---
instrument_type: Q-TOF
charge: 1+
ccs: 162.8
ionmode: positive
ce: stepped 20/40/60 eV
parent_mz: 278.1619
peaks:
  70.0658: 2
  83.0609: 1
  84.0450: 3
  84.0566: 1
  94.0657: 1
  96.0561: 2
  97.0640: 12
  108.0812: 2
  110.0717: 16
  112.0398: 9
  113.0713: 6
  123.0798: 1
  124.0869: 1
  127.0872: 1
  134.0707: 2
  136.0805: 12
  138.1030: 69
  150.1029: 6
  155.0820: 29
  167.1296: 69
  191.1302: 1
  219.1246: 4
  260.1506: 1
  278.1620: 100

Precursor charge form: [M+H]+. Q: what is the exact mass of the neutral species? 277.1539. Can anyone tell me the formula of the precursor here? C13H20N5O2+. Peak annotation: 167.1296 C8H15N4+, 155.0820 C7H11N2O2+, 138.1030 C7H12N3+, 110.0717 C5H8N3+, 97.0640 C6H9O+. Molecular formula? C13H19N5O2. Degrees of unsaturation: 7. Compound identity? 1-methyl-3-[3-(4-methyl-4H-1,2,4-triazol-3-yl)piperidin-1-yl]pyrrolidine-2,5-dione. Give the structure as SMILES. c1nnc(C2CCCN(C3CC(=O)N(C)C3=O)C2)n1C.
